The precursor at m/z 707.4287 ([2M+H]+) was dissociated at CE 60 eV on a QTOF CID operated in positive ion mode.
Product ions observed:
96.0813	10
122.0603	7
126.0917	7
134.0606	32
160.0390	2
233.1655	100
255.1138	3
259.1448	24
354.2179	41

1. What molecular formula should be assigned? C21H27N3O2
2. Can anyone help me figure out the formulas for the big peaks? 354.2179 C21H28N3O2+; 233.1655 C14H21N2O+; 134.0606 C8H8NO+
3. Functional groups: amide, benzene ring, piperidine
4. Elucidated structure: c1(C(=O)N2CCCC(C)C2)ccc(NC(=O)c2[nH]c(C)cc2C)c(C)c1
5. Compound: 3,5-dimethyl-N-[2-methyl-4-(3-methylpiperidine-1-carbonyl)phenyl]-1H-pyrrole-2-carboxamide
